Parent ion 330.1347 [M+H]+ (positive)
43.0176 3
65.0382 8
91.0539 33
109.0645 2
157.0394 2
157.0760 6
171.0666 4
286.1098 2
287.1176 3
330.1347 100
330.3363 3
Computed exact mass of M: 329.1277. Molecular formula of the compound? C19H15N5O. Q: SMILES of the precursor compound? Cc1cccc(-c2cc3nc(-c4ccc(C)o4)c(C#N)c(N)n3n2)c1. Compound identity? 7-amino-5-(5-methyl-2-furyl)-2-(3-methylphenyl)pyrazolo[1,5-a]pyrimidine-6-carbonitrile. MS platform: Orbitrap ID-X. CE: merged NCE 20/60.
